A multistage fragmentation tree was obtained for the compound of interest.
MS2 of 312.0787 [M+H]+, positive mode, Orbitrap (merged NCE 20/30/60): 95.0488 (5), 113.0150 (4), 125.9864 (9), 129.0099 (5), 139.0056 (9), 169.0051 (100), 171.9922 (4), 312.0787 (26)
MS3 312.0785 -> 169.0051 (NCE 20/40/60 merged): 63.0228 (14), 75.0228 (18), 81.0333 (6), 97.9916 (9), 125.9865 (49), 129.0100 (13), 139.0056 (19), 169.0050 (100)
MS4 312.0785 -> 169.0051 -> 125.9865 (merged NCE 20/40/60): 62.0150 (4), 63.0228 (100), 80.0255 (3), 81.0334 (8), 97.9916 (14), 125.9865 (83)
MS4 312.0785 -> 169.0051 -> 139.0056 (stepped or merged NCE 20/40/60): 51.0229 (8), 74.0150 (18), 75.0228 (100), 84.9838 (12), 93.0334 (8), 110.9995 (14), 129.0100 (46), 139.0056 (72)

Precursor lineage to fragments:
C18H15ClNO2+ -(C10H9N)-> C8H6ClO2+ -(C2H3O)-> C6H3ClO+
FORMULA	C18H14ClNO2
SMILES	COc1ccc(Cl)cc1C(=O)Nc1ccc2ccccc2c1
